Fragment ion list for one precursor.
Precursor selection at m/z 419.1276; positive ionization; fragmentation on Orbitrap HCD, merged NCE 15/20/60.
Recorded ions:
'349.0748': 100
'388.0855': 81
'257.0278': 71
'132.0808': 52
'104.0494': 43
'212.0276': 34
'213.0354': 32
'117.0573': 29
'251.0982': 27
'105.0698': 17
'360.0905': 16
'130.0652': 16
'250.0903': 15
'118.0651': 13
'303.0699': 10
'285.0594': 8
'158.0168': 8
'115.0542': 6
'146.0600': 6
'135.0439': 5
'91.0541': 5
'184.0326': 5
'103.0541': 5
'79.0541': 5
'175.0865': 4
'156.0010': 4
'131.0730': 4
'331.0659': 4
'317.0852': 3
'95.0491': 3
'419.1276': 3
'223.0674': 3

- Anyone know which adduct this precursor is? [M+H]+
- Which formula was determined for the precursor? C20H21ClFN4O3+
- Which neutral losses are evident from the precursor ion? CH5N (methylamine) to 388.0855
- Formula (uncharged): C20H20ClFN4O3
- RDB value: 12
- Predicted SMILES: CNC(=O)CNC(=O)c1cccc(NC2CCN(c3ccc(Cl)c(F)c3)C2=O)c1
